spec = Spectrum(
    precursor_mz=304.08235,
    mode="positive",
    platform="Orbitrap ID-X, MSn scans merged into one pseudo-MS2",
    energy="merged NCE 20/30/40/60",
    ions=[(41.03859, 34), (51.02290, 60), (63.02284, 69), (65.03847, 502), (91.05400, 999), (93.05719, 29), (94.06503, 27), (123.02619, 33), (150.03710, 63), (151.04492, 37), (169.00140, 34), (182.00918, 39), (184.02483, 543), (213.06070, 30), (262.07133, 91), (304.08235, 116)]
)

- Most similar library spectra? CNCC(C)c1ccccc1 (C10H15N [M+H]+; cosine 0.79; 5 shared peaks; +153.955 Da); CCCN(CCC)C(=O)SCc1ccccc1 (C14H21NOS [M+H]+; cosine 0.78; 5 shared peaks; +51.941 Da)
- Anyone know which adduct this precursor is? [M+H]+
- Formula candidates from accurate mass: C16H17NOS2 (-0.3 ppm), C11H10ClN9 (+1.0 ppm), C12H14FNO7 (-1.2 ppm), C11H9F4N5O (+2.5 ppm), C9H14FN7S2 (+4.8 ppm); 23 CHNOPSFCl formulas within 5 ppm
- Deduce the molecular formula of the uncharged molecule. C16H17NOS2
- Assign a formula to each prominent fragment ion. 262.07133 C14H16NS2+, 184.02483 C8H10NS2+, 182.00918 C8H8NS2+, 169.00140 C7H7NS2+, 151.04492 C8H9NS+, 150.03710 C8H8NS+, 91.05400 C7H7+
- Characteristic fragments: 91.05400 = benzyl/tropylium
- Which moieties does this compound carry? ketone; thioether; benzene ring; pyridine
- SMILES: n1(Cc2ccccc2)c(C)cc(SC)c(C(C)=O)c1=S
